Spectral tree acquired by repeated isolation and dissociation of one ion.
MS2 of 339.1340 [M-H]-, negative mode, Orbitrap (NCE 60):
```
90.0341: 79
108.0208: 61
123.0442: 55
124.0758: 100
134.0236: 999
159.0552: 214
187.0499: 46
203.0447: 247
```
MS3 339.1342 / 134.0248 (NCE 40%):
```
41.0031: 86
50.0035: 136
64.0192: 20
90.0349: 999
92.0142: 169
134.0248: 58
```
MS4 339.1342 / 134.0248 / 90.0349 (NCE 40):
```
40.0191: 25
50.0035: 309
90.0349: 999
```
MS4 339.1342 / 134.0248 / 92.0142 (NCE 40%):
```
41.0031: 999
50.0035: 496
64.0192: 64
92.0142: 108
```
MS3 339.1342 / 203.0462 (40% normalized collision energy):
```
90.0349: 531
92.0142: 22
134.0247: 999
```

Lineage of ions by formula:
C19H19N2O4-, minus C9H12O gives C10H7N2O3-
Give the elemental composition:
C19H20N2O4
Tentative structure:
CCOc1ccc(-c2n[nH]c(C)c2Oc2cccc(OC)c2)c(O)c1
